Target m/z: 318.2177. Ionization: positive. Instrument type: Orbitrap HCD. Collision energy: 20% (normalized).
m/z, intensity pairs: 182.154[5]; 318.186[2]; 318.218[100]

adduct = [M+H]+
neutral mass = 317.2103
formula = C18H27N3O2
fragments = 182.154 C11H20NO+
smiles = C1CC(n2nc(C3CC3)ccc2=O)CCN1CC1CCOCC1
